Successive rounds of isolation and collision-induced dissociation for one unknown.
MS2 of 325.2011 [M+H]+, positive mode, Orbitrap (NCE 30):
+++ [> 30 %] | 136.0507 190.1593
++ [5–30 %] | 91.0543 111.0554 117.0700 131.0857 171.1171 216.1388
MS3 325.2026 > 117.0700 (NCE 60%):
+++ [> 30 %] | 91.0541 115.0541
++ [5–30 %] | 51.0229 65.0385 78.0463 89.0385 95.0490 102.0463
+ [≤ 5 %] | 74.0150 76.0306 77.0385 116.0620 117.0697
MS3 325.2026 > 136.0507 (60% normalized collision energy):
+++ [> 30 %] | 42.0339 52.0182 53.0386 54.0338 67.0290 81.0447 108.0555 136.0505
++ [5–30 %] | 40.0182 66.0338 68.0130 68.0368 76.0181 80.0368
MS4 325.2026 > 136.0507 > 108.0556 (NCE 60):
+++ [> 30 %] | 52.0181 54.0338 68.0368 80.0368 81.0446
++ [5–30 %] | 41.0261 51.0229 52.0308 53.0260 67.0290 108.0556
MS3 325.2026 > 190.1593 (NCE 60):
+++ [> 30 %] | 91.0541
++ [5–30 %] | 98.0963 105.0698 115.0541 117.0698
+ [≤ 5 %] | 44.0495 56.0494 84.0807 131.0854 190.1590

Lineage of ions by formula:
C19H25N4O+ -(C10H16N4O)-> C9H9+
C19H25N4O+ -(C13H19N)-> C6H6N3O+ -(CO)-> C5H6N3+
C19H25N4O+ -(C6H5N3O)-> C13H20N+
formula: C19H24N4O
smiles: Cc1nnccc1NC(=O)N1CCC(CCc2ccccc2)CC1
